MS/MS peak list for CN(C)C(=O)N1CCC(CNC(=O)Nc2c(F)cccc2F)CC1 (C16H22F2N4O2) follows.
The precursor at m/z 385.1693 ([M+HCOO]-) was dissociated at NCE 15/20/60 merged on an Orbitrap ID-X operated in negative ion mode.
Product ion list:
44.998	232
125.035	26
128.031	999
150.023	79
151.031	21
319.157	36
339.164	892
